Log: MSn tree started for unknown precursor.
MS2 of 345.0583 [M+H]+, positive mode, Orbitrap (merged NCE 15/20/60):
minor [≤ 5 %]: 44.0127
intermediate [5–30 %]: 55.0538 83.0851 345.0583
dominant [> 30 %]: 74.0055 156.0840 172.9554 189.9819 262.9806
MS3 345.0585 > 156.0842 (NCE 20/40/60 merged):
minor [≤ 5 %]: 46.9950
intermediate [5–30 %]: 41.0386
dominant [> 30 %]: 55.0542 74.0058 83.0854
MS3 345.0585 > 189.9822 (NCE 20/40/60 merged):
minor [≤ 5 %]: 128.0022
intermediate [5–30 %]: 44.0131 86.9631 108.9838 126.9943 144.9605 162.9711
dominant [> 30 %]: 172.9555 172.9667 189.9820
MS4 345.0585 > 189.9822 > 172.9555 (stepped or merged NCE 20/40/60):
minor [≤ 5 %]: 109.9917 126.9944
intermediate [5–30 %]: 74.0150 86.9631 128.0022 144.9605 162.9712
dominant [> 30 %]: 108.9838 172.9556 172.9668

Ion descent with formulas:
C15H19Cl2N2OS+ -(C7H5Cl2NO)-> C8H14NS+
C15H19Cl2N2OS+ -(C8H13NS)-> C7H6Cl2NO+ -(H3N)-> C7H3Cl2O+
Deduce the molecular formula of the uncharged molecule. C15H18Cl2N2OS. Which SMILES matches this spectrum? CN(C(=S)NC(=O)c1ccc(Cl)cc1Cl)C1CCCCC1.
